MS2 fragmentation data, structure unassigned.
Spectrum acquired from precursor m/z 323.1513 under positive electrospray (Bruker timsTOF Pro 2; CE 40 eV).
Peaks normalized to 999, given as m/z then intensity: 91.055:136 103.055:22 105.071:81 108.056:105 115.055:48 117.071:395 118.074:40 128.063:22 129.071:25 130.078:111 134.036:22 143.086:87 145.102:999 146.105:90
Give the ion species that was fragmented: [M+H]+
If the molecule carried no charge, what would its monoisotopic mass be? 322.1430
Precursor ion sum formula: C18H19N4O2+
MS2 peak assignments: 145.102 C11H13+; 130.078 C10H10+; 117.071 C9H9+; 108.056 C5H6N3+; 91.055 C7H7+
State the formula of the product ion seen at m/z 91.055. C7H7+
Fragment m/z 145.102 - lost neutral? C7H6N4O2
Do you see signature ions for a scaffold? 91.055 = benzyl/tropylium
What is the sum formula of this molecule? C18H18N4O2
Ring/double-bond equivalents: 12
Detected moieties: amide; benzene ring
Candidate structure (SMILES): NC(=O)c1c[nH]c(-c2noc(C3CCc4ccccc4CC3)n2)c1
Record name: 5-(5-{6,7,8,9-tetrahydro-5H-benzo[7]annulen-7-yl}-1,2,4-oxadiazol-3-yl)-1H-pyrrole-3-carboxamide
